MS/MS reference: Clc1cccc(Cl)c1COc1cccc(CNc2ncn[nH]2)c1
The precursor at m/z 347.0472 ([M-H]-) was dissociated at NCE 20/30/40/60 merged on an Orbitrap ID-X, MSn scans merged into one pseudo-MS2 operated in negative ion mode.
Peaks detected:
[347.0460,40] C16H13Cl2N4O-
[201.0780,16] C10H9N4O-
[187.0624,100] C9H7N4O-
[132.0455,9] C8H6NO-
[131.0377,21]
[118.0299,9] C7H4NO-
[82.0282,30] C2H2N4-
